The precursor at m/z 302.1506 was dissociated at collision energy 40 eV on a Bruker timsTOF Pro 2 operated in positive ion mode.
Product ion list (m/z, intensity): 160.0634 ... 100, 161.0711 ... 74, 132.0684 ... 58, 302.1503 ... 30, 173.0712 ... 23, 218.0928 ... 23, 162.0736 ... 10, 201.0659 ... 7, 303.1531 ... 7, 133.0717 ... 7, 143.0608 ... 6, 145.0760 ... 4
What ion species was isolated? [M+H]+. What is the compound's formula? C16H19N3O3. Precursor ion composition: C16H20N3O3+. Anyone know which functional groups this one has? amide, benzene ring, imidazole. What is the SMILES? O=C(COc1cccc(-n2ccnc2)c1)NC1CCOCC1.
